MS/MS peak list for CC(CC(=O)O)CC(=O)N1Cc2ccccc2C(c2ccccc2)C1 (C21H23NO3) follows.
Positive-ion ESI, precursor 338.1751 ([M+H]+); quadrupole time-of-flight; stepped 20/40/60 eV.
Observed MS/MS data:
m/z 91.0547 [12.4] "C7H7+"; 100.0761 [10.7] "C5H10NO+"; 115.0546 [70.0] "C9H7+"; 128.0704 [22.5] "C6H10NO2+"; 132.0810 [2.3] "C9H10N+"; 165.0702 [8.1] "C13H9+"; 178.0779 [73.3] "C14H10+"; 191.0857 [6.4] "C15H11+"; 193.1016 [100.0] "C15H13+"; 210.1282 [15.7] "C15H16N+"; 292.1704 [26.8] "C20H22NO+"; 320.1654 [97.9] "C21H22NO2+"; 338.1758 [11.7] "C21H24NO3+".
